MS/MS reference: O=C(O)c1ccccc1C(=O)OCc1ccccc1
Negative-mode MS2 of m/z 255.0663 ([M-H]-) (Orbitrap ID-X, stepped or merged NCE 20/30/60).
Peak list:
- minor [0-5%]: 125.0604 / 149.0240 [C8H5O3-] / 151.0396 [C8H7O3-] / 165.0189 [C8H5O4-]
- moderate [5-30%]: 75.0235 [C6H3-] / 105.0342 [C7H5O-] / 121.0291 [C7H5O2-] / 123.0447 [C7H7O2-] / 147.0084 [C8H3O3-] / 161.0240 [C9H5O3-] / 211.0758 [C14H11O2-] / 255.0654 [C15H11O4-]
- major [30-100%]: 107.0498 [C7H7O-] / 183.0809 [C13H11O-]
